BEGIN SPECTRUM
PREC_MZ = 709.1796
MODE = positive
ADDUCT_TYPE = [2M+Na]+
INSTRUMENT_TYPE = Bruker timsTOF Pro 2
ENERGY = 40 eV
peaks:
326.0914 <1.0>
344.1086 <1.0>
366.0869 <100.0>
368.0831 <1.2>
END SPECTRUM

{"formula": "C17H14FN3O4", "groups": "carboxylic acid, amide, benzene ring, furan, pyrazole, aryl fluoride", "smiles": "Cc1c(C(=O)NCc2ccc(C(=O)O)o2)cnn1-c1ccc(F)cc1"}
